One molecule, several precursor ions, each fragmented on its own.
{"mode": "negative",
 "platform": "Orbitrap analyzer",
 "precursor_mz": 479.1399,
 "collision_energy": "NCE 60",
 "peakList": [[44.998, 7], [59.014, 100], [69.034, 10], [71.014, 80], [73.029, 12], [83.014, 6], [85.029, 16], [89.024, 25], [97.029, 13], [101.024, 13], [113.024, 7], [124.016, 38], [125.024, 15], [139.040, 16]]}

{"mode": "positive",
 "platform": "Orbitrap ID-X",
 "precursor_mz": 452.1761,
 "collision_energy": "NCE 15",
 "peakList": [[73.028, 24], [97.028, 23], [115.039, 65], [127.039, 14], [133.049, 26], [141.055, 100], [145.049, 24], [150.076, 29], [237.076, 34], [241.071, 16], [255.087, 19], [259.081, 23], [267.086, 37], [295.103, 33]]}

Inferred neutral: 434.1417 from 479.1399 as [M+HCOO]-, 434.1423 from 452.1761 as [M+NH4]+
FORMULA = C18H26O12
FRAGMENTS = from the [M+NH4]+ precursor, 295.103 C11H19O9+; 267.086 C13H15O6+; 237.076 C12H13O5+; 141.055 C7H9O3+; 115.039 C5H7O3+
SMILES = COc1cc(OC2OC(COC3OCC(O)C(O)C3O)C(O)C(O)C2O)ccc1O
NAME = 2-(4-Hydroxy-3-methoxyphenoxy)-6-[(3,4,5-trihydroxyoxan-2-yl)oxymethyl]oxane-3,4,5-triol
MAIN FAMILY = Asteraceae
